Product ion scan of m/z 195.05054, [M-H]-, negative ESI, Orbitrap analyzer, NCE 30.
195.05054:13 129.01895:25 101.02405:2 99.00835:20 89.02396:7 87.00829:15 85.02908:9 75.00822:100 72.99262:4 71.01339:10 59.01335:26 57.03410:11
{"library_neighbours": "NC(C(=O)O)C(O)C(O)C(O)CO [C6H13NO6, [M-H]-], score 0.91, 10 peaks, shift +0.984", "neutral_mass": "196.0583", "formula": "C6H12O7", "rdbe": "1", "smiles": "O=C(O)C(O)C(O)C(O)C(O)CO", "name": "gluconic acid", "reported_from": "Escherichia coli, Arabidopsis thaliana, Vicia faba, among others"}
